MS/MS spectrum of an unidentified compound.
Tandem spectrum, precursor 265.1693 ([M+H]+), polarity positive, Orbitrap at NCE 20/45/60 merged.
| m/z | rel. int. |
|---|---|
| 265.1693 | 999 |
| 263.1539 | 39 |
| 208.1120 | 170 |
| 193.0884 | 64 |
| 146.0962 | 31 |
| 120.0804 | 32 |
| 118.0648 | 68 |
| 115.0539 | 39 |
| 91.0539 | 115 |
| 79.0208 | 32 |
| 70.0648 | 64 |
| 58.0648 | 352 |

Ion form [M+H]+; neutral M computed as 265.1693 - 1.0073 = 264.1620.
Considering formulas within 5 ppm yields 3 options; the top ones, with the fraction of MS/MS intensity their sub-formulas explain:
C10H24N4O2S +0.1 ppm, 48%
C8H18F2N8 -0.9 ppm, 75%
C18H20N2 -2.4 ppm, 97%
Assigned: C18H20N2; ppm error -2.4; rings + double bonds 10.
How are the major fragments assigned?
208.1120 C15H14N+, loss of C3H7N
193.0884 C14H11N+, loss of C4H10N
146.0962 C10H12N+, loss of C8H9N
120.0804 C8H10N+, loss of C10H11N
118.0648 C8H8N+, loss of C10H13N
115.0539 C9H7+, loss of C9H14N2
91.0539 C7H7+, loss of C11H14N2; benzyl/tropylium
70.0648 C4H8N+, loss of C14H13N
58.0648 C3H8N+, loss of C15H13N
Substructure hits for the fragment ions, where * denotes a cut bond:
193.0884 *C1c2ccccc2Cc2ccccc2N1*
70.0648 *CCN(C)C*
Matched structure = mianserin, C18H20N2, CN1CCN2c3ccccc3Cc3ccccc3C2C1
Class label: Dibenzazepines
